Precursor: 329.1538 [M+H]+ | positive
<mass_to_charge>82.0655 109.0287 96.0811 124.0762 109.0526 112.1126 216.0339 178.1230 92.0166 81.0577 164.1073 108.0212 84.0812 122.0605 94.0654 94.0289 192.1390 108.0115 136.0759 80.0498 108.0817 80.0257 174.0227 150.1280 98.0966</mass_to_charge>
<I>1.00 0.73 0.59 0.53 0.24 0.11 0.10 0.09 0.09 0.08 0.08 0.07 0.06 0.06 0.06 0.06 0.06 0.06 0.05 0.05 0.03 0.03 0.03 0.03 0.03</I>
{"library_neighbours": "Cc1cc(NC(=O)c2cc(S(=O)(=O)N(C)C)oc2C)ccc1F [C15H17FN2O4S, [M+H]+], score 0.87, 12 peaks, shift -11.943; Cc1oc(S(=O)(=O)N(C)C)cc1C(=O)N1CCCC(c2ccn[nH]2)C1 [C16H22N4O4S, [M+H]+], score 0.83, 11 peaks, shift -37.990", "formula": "C15H24N2O4S", "smiles": "O=S(=O)(c1cc(C(=O)N2CCCC(CC)C2)c(C)o1)N(C)C", "name": "4-(3-ethylpiperidine-1-carbonyl)-N,N,5-trimethylfuran-2-sulfonamide", "instrument": "Bruker timsTOF Pro 2", "collision_energy": "60 eV", "ccs": "180.8"}
